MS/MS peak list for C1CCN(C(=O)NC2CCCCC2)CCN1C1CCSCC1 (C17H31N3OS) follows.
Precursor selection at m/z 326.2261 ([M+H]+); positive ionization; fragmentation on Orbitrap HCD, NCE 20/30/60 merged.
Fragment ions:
201.142 (100, C10H21N2S+), 101.042 (23, C5H9S+), 326.226 (13, C17H32N3OS+), 101.107 (12, C5H13N2+), 58.065 (9, C3H8N+), 58.995 (5, C2H3S+), 67.054 (5, C5H7+)
